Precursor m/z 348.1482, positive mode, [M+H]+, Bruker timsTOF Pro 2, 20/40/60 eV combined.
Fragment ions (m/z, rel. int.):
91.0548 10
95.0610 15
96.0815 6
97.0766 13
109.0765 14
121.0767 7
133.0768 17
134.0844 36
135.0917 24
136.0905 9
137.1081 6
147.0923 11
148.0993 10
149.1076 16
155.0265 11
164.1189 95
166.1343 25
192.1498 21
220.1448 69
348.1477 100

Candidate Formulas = C18H22ClN3O2 (+2.5 ppm), C8H23ClFN9OS (-2.8 ppm), C24H17N3 (-3.8 ppm), C16H21ClF3N3 (+9.5 ppm); 65 CHNOPSFCl formulas within 10 ppm
Formula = C18H22ClN3O2
Smiles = C1CC(c2cc(C)[nH]n2)CN(C(=O)C(C)Oc2ccccc2Cl)C1
